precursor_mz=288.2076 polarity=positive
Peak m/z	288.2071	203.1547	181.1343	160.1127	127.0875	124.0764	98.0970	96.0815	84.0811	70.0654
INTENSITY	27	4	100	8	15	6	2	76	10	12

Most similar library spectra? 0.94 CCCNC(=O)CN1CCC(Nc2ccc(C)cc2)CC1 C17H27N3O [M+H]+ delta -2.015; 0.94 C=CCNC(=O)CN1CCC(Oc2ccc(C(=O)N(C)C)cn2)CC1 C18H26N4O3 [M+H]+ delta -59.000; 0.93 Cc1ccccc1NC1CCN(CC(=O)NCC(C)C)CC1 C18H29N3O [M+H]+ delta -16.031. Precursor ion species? [M+H]+. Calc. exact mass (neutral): 287.1998. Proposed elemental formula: C17H25N3O. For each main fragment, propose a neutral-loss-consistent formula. 181.1343 C10H17N2O+; 127.0875 C6H11N2O+; 96.0815 C6H10N+; 84.0811 C5H10N+; 70.0654 C4H8N+. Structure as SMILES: C=CCNC(=O)CN1CCC(Nc2ccc(C)cc2)CC1. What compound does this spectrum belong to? 2-{4-[(4-methylphenyl)amino]piperidin-1-yl}-N-(prop-2-en-1-yl)acetamide. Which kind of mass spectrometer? Bruker timsTOF Pro 2. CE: 20/40/60 eV combined. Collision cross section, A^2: 173.1.
